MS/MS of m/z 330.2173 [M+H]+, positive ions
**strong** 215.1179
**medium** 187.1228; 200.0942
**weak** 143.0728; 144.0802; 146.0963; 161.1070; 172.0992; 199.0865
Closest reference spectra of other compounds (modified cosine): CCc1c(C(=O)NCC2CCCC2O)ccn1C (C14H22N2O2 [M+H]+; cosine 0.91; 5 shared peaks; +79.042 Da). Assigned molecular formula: C19H27N3O2. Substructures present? tertiary amine, aniline nitrogen, benzene ring, pyridine, morpholine. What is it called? 6-(dimethylamino)-3-[(2,6-dimethyl-4-morpholinyl)methyl]-2-methyl-4-quinolinol. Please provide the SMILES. Cc1[nH]c2ccc(N(C)C)cc2c(=O)c1CN1CC(C)OC(C)C1. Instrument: Orbitrap ID-X. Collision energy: NCE 60%.
